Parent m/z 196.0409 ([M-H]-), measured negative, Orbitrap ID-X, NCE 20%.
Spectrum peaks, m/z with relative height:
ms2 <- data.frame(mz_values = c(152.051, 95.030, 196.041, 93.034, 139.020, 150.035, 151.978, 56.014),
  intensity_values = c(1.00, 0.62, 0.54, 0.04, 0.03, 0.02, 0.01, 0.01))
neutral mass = 197.0488
formula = C9H8FNO3
precursor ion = C9H7FNO3-
fragments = 152.051 C8H7FNO-; 95.030 C6H4F-
smiles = O=C(O)CNC(=O)c1ccc(F)cc1
name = p-Fluorohippuric acid
